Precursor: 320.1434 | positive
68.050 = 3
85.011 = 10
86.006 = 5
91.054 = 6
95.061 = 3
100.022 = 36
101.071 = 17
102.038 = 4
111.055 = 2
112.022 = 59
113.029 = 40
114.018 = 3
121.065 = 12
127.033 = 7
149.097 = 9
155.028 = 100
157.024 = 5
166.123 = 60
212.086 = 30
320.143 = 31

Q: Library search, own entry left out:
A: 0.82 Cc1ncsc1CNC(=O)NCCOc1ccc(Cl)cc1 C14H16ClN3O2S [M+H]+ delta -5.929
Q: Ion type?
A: [M+H]+
Q: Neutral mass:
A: 319.1354
Q: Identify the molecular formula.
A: C16H21N3O2S
Q: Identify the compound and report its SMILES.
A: c1(C)ncsc1CNC(=O)NC(C)COc1cccc(C)c1
Q: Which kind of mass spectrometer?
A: Bruker timsTOF Pro 2
Q: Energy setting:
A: 20/40/60 eV combined
Q: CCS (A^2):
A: 171.2
